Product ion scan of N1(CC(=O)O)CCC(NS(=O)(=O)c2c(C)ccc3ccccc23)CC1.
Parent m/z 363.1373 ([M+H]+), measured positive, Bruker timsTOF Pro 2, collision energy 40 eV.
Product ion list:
#m/z | intensity | annotation
157.065 | 5 | 
142.087 | 88 | C7H12NO2+
141.070 | 100 | C11H9+
124.077 | 4 | C7H10NO+
114.092 | 29 | C6H12NO+
114.056 | 26 | C5H8NO2+
96.081 | 48 | C6H10N+
88.040 | 49 | C3H6NO2+
86.060 | 4 | C4H8NO+
85.066 | 5 | 
83.073 | 15 | C5H9N+
82.066 | 4 | C5H8N+
Collision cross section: 181.0
